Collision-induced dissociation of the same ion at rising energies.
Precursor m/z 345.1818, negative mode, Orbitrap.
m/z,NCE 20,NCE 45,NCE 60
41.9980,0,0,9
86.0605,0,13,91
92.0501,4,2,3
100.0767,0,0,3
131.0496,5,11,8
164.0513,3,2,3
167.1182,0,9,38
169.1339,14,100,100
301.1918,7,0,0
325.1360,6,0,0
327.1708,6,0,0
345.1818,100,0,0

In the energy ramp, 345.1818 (C19H25N2O4-) starts as the base peak and 169.1339 (C9H17N2O-) ends as it.
Question: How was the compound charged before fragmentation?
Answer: [M-H]-
Question: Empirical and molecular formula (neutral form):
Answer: C19H26N2O4
Question: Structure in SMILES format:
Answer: CC(C)C(=O)NC1CCCN(C(=O)CCc2ccccc2C(=O)O)C1
